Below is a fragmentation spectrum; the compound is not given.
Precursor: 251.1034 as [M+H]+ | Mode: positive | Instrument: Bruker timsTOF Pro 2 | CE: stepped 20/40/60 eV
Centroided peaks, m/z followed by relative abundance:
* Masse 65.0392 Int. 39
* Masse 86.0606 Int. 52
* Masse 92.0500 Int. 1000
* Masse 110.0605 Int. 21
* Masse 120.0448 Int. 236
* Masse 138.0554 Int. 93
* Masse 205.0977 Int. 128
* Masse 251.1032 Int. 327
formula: C12H14N2O4
smiles: Cc1cccnc1C(=O)N1CCOC(C(=O)O)C1
